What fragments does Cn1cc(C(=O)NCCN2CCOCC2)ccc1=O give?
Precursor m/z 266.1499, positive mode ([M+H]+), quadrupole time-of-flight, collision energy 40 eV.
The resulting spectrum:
80.0496 3 C5H6N+
95.0131 9
108.0449 9 C6H6NO+
135.0559 6 C7H7N2O+
136.0398 100 C7H6NO2+
179.0822 36 C9H11N2O2+
